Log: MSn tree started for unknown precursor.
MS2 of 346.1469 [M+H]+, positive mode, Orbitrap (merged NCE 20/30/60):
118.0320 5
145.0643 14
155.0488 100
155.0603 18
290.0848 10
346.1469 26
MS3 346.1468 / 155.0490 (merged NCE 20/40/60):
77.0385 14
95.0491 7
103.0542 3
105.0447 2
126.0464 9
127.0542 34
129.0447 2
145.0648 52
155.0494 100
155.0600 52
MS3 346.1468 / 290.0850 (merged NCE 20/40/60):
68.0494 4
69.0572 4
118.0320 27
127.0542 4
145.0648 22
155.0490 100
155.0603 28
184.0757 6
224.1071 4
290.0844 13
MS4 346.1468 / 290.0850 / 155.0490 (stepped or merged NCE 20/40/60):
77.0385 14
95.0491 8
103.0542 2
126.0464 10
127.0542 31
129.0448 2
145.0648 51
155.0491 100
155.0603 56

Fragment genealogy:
C19H24NO3S+, minus C8H17NO2S gives C11H7O+
C19H24NO3S+, minus C4H8 gives C15H16NO3S+, minus C4H9NO2S gives C11H7O+
Q: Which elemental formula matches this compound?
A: C19H23NO3S
Q: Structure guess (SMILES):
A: CC(C)(C)S(=O)(=O)C1CCN(C(=O)c2ccc3ccccc3c2)C1
